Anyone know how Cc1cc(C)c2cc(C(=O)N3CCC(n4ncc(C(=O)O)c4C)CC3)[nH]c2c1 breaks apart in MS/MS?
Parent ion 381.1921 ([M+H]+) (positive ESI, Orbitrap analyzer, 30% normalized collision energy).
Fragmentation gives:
m/z (Th) | I (%) | Ion
---: | ---: | ---:
84.080 | 8 | C5H10N+
109.039 | 12 | C5H5N2O+
127.050 | 8 | C5H7N2O2+
139.050 | 4 | C6H7N2O2+
172.076 | 100 | C11H10NO+
192.113 | 12 | C10H14N3O+
210.124 | 33 | C10H16N3O2+
236.103 | 42 | C11H14N3O3+
